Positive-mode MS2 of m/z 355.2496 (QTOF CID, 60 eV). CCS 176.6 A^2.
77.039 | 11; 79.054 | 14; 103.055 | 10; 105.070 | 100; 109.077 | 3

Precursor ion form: [M+H]+. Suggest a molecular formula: C21H30N4O. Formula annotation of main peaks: 105.070 C8H9+, 103.055 C8H7+, 79.054 C6H7+, 77.039 C6H5+. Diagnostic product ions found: 77.039 = phenyl. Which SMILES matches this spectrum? Cc1ccc(Cn2nc(C)c(CCC(=O)N3CCCC3CN)c2C)cc1.
